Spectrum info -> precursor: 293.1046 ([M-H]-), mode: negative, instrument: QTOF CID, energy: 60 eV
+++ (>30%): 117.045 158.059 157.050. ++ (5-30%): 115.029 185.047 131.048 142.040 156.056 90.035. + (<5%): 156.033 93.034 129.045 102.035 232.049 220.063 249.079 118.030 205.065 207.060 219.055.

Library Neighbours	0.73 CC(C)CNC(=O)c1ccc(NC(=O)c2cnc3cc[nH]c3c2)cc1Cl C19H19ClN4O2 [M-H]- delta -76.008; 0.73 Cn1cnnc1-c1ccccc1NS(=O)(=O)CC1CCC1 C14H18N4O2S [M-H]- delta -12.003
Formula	C16H14N4O2
Fragments	185.047 C9H5N4O-; 157.050 C8H5N4-; 142.040 C8H4N3-; 93.034 C6H5O-; 90.035 C6H4N-
Smiles	COc1ccccc1C(=O)Nc1ccccc1-c1nnc[nH]1
